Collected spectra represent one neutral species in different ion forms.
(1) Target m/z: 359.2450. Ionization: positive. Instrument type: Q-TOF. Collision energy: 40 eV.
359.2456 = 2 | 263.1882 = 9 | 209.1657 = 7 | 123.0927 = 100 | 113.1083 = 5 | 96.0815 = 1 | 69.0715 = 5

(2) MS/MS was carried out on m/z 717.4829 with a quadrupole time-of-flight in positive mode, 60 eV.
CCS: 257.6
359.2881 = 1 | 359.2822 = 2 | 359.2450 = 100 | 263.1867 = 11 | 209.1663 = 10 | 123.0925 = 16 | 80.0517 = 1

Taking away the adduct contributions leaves 358.2377 from 359.2450 as [M+H]+, 358.2378 from 717.4829 as [2M+H]+.
Predicted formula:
C20H30N4O2
Major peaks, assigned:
from the [2M+H]+ precursor, 359.2450 C20H31N4O2+; 263.1867 C14H23N4O+; 209.1663 C12H21N2O+; 123.0925 C7H11N2+
Write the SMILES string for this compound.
Cc1n[nH]c(C)c1C(C)C(=O)N1CC2CCC(C1)N2C(=O)C1(C)CCC1
